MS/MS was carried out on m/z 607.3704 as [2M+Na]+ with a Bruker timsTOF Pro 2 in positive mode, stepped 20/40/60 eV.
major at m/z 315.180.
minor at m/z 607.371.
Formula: C15H24N4O2
Precursor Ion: C30H48N8NaO4+
